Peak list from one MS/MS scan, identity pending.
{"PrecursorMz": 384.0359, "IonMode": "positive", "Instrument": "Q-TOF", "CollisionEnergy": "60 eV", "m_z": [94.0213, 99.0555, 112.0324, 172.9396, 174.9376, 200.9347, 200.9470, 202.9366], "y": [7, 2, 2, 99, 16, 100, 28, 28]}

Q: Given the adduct [M+H]+, what is the neutral mass? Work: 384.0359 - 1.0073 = 383.0286 Da.
Allowing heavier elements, C15H15BrFN3O3 fits at +1.4 ppm (RDBE 9).
Annotated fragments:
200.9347 C7H3BrFO+, loss of C8H13N3O2
172.9396 C6H3BrF+, loss of C9H13N3O3
94.0213 C6H3F+, loss of C9H13BrN3O3
All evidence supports C15H15BrFN3O3 with the connectivity CCc1nnc(C2CC(O)CN2C(=O)c2ccc(F)c(Br)c2)o1.
WARNING: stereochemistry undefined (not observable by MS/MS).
